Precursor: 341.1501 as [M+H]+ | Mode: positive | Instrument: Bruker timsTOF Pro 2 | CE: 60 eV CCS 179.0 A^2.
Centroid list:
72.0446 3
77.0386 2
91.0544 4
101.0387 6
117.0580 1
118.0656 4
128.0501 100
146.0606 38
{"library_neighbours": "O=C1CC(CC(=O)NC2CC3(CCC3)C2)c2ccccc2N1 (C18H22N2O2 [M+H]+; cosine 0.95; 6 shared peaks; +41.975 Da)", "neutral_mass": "340.1423", "candidate_formulas": "C19H20N2O4 (+1.5 ppm), C12H22F6N2S (+6.0 ppm), C13H25ClN2O6 (+8.0 ppm); 63 CHNOPSFCl formulas within 10 ppm", "formula": "C19H20N2O4", "fragments": "146.0606 C9H8NO+; 128.0501 C9H6N+; 118.0656 C8H8N+; 101.0387 C8H5+; 91.0544 C7H7+", "smiles": "COc1ccc(OCCNC(=O)C2CC(=O)Nc3ccccc32)cc1"}
